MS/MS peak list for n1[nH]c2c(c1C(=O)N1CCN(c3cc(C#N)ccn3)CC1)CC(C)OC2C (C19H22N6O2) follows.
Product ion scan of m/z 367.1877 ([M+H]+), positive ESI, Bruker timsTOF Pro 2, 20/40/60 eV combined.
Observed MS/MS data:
# FAINT [0-5%]
77.039 222.125 [C11H16N3O2+]
# MODERATE [5-30%]
146.072 [C8H8N3+] 189.115 [C10H13N4+]
# INTENSE [30-100%]
135.056 [C7H7N2O+] 179.083 [C9H11N2O2+] 367.188 [C19H23N6O2+]
Ion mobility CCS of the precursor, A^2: 191.8
